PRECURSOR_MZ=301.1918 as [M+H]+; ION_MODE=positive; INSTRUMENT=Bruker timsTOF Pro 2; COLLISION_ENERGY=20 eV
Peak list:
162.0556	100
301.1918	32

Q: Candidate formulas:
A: C9H26FN6O2P (+2.1 ppm), C18H24N2O2 (+2.5 ppm), C13H25ClN6 (+5.3 ppm); 17 CHNOPSFCl formulas within 10 ppm
Q: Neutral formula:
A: C18H24N2O2
Q: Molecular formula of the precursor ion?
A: C18H25N2O2+
Q: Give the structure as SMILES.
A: Cn1c(=O)oc2cc(CN3CCC4(CCCC4)CC3)ccc21
